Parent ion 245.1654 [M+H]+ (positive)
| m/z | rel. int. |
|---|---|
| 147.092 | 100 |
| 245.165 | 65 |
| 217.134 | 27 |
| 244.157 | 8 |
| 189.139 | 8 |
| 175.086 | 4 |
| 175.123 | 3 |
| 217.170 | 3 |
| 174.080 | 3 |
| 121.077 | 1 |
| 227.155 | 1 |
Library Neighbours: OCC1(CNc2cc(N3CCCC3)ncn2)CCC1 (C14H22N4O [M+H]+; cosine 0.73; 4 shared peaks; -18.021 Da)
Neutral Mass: 244.1576
Candidate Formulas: C15H20N2O (+2.3 ppm), C12H21FN2O2 (-2.4 ppm), C14H25ClO (-5.2 ppm), C8H17FN8 (+8.6 ppm); 6 CHNOPSFCl formulas within 10 ppm
Formula: C15H20N2O
Groups: amide; aniline nitrogen; benzene ring
Smiles: c12cc(NC(=O)C(C)C3CC3)ccc1NCCC2
Instrument: Bruker timsTOF Pro 2
Collision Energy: 20 eV
Ccs: 160.2
